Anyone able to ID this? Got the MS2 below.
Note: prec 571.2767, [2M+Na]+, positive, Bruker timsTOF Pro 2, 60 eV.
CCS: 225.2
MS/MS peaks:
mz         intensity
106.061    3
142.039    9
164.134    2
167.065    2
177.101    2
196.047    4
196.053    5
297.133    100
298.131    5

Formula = C14H18N4O2
Smiles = CC(C)(C)C(=O)NCCc1nc(-c2ccccn2)no1
